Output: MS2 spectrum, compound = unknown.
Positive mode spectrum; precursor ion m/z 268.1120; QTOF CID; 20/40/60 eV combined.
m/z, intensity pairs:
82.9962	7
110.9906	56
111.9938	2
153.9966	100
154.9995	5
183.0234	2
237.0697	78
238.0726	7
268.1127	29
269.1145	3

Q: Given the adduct [M+H]+, what is the neutral mass? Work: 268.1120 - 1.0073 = 267.1047 Da.
19 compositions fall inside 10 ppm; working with C12H17N3O2S (+2.2 ppm; RDBE 6).
Product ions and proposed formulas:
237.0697 C11H13N2O2S+, loss of methylamine (CH5N)
153.9966 C6H4NO2S+, loss of C6H14N2
110.9906 C5H3OS+, loss of C7H15N3O
82.9962 C4H3S+, loss of C8H15N3O2
Structural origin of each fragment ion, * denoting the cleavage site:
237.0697 *C1CCCN(C(=O)c2ccc(C(N)=O)s2)C1
153.9966 *C(=O)c1ccc(C(N)=O)s1
82.9962 *c1ccc(*)s1
With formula C12H17N3O2S, the structure that explains the spectrum is CNC1CCCN(C(=O)c2ccc(C(N)=O)s2)C1.
